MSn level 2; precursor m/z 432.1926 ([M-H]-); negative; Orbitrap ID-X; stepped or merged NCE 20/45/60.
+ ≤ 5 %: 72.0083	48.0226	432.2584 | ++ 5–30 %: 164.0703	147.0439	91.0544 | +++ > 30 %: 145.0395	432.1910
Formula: C25H27N3O4
Name: N-()trans-4-)(4-oxoquinazolin-3(4H)-yl)methyl(cyclohexylcarbonyl)-L-phenylalanine
Smiles: C(Cc1ccccc1)(NC(=O)C1CCC(Cn2cnc3ccccc3c2=O)CC1)C(=O)O
